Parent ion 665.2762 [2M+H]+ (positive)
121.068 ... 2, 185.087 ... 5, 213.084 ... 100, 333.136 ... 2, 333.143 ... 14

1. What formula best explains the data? C18H18F2N2O2
2. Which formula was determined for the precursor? C36H37F4N4O4+
3. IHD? 10
4. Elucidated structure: O=C1C(NC(CO)c2ccccc2)CCN1c1c(F)cccc1F
5. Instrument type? Bruker timsTOF Pro 2
6. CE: 40 eV
7. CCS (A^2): 244.8
